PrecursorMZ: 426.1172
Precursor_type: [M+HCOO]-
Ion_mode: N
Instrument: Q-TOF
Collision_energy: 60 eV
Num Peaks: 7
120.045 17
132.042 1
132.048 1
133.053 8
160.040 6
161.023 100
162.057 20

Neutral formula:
C19H18F3NO4
Translate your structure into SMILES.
O=C1CCc2ccc(OCC(O)COc3ccccc3C(F)(F)F)cc2N1
